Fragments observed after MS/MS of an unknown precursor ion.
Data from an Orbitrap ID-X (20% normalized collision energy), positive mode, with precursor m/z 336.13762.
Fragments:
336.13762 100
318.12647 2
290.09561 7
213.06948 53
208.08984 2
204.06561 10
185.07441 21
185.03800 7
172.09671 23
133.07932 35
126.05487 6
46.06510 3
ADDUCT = [M+H]+
PRECURSOR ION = C16H22N3O3S+
FRAGMENTS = 213.06948 C9H13N2O2S+, 185.07441 C8H13N2OS+, 133.07932 C5H13N2S+
FORMULA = C16H21N3O3S
GROUPS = amide, lactam, methoxy, thioether, benzene ring
SMILES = CCN=C1SC(C(=O)Nc2ccccc2OC)CC(=O)N1CC
